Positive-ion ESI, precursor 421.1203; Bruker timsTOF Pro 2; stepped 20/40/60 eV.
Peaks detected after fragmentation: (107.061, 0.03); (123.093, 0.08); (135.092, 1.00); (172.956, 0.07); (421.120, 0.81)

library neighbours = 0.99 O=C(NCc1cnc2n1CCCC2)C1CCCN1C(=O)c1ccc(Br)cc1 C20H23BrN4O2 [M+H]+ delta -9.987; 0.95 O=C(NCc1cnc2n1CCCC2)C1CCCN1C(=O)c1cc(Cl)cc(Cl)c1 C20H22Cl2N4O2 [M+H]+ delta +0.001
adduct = [M+H]+
candidate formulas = C20H24ClF3O2S (-1.8 ppm), C20H22Cl2N4O2 (+2.5 ppm), C13H20F4N4O5S (+9.4 ppm); 241 CHNOPSFCl formulas within 10 ppm
formula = C20H22Cl2N4O2
precursor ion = C20H23Cl2N4O2+
fragments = 172.956 C7H3Cl2O+; 135.092 C8H11N2+; 123.093 C7H11N2+
smiles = O=C(NCc1cnc2n1CCCC2)C1CCCN1C(=O)c1ccc(Cl)c(Cl)c1
